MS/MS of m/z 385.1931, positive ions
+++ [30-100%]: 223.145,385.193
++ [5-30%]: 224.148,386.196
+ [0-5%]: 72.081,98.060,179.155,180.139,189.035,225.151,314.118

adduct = [M+H]+
neutral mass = 384.1849
formula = C22H25FN2O3
fragments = 189.035 C11H6FO2+
rdbe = 11
smiles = O=C(CC1CCN(C(=O)c2occc2-c2ccc(F)cc2)CC1)N1CCCC1
instrument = Bruker timsTOF Pro 2
collision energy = 20 eV
ccs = 185.9
